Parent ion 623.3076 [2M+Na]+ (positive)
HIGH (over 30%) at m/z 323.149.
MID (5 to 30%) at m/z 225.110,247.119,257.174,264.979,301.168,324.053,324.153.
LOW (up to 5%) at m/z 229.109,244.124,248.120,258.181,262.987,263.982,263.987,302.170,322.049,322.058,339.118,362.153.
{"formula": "C16H20N4O2", "fragments": "323.149 C16H20N4NaO2+; 247.119 C12H15N4O2+; 229.109 C12H13N4O+", "smiles": "O=C(OC1CCC1)N1CCC(c2nnc3ccccn23)CC1", "instrument": "Bruker timsTOF Pro 2", "collision_energy": "stepped 20/40/60 eV", "ccs": "240.9"}
